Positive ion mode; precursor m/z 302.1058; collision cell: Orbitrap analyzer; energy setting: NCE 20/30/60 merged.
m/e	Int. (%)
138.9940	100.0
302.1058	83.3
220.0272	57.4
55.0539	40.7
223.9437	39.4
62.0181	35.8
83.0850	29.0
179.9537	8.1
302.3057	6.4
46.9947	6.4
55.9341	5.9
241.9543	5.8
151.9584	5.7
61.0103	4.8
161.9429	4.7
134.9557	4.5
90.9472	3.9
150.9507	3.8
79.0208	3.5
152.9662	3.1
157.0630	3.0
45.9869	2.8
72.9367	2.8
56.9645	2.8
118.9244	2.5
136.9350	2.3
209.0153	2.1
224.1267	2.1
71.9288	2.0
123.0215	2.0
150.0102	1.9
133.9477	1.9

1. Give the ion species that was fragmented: [M+H]+
2. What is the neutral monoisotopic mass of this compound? 301.0982
3. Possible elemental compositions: C16H16ClN3O (+1.1 ppm), C12H17FN3O3P (-2.1 ppm), C8H20ClN5O3S (+3.3 ppm); 18 CHNOPSFCl formulas within 5 ppm
4. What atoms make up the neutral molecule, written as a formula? C16H16ClN3O
5. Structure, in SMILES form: N#Cc1nc(-c2ccccc2Cl)oc1NC1CCCCC1
